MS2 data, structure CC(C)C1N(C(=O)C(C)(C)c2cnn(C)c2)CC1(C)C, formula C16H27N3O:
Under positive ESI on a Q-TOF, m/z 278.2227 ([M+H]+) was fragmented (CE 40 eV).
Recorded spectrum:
Big peaks (above 30% of base peak)	123.092 [C7H11N2+]
Mid-size peaks (5-30%)	83.061 [C4H7N2+],95.061
Small peaks (below 5%)	109.076 [C6H9N2+],180.114 [C9H14N3O+]
CCS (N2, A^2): 166.6
